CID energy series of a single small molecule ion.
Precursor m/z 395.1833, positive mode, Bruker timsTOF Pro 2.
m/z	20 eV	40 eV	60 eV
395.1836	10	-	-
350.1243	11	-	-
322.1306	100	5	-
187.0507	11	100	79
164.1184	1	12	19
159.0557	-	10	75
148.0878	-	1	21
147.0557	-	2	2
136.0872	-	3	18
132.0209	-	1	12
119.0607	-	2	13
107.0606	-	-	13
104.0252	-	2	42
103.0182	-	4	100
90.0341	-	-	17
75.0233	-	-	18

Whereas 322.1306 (C17H16N5O2+) is the most intense fragment under gentle conditions, 103.0182 (C7H3O+) prevails under harsh ones.
What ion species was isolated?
[M+H]+
Fragmentation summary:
350.1243 C18H16N5O3+; 322.1306 C17H16N5O2+; 187.0507 C10H7N2O2+; 164.1184 C9H14N3+; 159.0557 C9H7N2O+; 148.0878 C8H10N3+; 136.0872 C7H10N3+; 119.0607 C7H7N2+
Based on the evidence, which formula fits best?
C20H22N6O3
Propose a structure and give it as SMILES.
Cc1noc(-c2ccc(C(=O)N3CCc4c(cnn4C)C3C(=O)N(C)C)cc2)n1
